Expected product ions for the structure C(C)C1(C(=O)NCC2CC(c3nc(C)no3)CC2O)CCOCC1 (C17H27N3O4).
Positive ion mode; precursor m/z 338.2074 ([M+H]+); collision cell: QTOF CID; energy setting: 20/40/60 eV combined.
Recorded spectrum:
High (>30%): 338.208 [C17H28N3O4+] / 113.097 [C7H13O+] / 320.198 [C17H26N3O3+]
Mid (5-30%): 95.086 [C7H11+] / 180.114 [C9H14N3O+] / 163.087 [C9H11N2O+] / 83.086 [C6H11+]
Low (<5%): 198.125 [C9H16N3O2+] / 141.092 [C8H13O2+]
